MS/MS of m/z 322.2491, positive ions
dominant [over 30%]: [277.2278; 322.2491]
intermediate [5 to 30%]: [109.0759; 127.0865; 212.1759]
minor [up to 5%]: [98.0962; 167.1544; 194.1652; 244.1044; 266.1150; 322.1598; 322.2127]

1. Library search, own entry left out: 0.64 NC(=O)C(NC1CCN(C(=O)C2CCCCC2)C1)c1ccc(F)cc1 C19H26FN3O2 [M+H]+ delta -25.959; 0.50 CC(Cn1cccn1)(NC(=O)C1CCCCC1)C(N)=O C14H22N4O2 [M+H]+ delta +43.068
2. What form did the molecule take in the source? [M+H]+
3. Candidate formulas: C18H31N3O2 (+0.6 ppm), C11H31N9S (-1.5 ppm), C15H32FN3O3 (-2.9 ppm), C16H36NO3P (-4.5 ppm); 5 CHNOPSFCl formulas within 5 ppm
4. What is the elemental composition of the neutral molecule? C18H31N3O2
5. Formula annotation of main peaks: 277.2278 C17H29N2O+; 212.1759 C11H22N3O+; 127.0865 C6H11N2O+; 109.0759 C6H9N2+
6. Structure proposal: C(=O)(C1CCCCC1)N1CCC(C(N)=O)(N2CCCCC2)CC1
7. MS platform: Orbitrap ID-X
8. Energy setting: NCE 20
